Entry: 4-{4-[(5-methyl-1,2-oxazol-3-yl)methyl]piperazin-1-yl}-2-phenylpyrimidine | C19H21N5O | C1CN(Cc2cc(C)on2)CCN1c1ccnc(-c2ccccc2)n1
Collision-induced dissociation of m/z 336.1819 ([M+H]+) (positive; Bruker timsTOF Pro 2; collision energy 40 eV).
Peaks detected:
186.103 <100>
242.166 <78>
81.045 <38>
196.089 <20>
174.104 <16>
282.140 <13>
187.113 <8>
106.064 <5>
237.125 <5>
187.088 <5>
200.080 <5>
256.151 <5>
147.091 <3>
256.148 <3>
